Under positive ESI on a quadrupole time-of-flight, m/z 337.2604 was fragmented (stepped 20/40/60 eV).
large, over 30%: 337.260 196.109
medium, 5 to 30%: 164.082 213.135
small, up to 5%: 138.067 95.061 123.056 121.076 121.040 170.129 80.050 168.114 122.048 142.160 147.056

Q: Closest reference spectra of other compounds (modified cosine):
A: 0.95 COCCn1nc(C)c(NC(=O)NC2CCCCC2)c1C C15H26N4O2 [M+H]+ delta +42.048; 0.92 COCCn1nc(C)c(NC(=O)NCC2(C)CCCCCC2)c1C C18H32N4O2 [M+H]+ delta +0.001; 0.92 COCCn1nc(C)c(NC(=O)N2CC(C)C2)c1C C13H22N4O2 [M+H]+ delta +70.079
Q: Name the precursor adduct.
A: [M+H]+
Q: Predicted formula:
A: C18H32N4O2
Q: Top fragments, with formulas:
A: 213.135 C9H17N4O2+; 196.109 C9H14N3O2+; 164.082 C8H10N3O+; 138.067 C6H8N3O+
Q: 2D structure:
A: COCCn1nc(C)c(NC(=O)NC(C)CC2CCCCC2)c1C
